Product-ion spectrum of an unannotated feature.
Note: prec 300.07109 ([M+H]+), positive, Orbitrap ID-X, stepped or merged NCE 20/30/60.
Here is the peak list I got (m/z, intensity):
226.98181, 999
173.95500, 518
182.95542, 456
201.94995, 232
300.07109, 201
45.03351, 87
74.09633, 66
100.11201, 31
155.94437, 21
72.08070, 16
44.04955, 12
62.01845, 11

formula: C12H18BrN3O
name: 5-bromo-N-(2-(diethylamino)ethyl)picolinamide
smiles: CCN(CC)CCNC(=O)c1ccc(Br)cn1
